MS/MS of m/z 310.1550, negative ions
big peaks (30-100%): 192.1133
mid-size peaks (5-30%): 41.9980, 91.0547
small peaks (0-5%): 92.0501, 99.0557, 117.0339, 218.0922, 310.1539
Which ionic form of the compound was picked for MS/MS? [M-H]-. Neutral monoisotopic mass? 311.1634. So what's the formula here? C18H21N3O2. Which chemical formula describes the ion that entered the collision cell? C18H20N3O2-. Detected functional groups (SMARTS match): amide; benzene ring; pyridine. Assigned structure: Cc1ccc(C(=O)NCCCNC(=O)Cc2ccccc2)cn1. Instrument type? Orbitrap ID-X. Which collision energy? NCE 30.
